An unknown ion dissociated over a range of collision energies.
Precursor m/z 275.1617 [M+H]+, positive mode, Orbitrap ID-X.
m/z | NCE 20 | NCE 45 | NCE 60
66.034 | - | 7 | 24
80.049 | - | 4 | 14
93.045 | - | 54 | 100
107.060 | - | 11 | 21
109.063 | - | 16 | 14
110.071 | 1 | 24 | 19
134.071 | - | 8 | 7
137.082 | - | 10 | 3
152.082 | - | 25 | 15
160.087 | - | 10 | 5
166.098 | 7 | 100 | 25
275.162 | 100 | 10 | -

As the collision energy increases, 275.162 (C13H19N6O+) gives way to 93.045 (C5H5N2+) as the dominant ion.
fragments	166.098 C8H12N3O+; 152.082 C7H10N3O+; 137.082 C6H9N4+; 110.071 C5H8N3+; 109.063 C5H7N3+; 107.060 C6H7N2+; 93.045 C5H5N2+
formula	C13H18N6O
smiles	[nH]1nc(C2CN(c3cc(C)nc(COC)n3)C2)nc1C
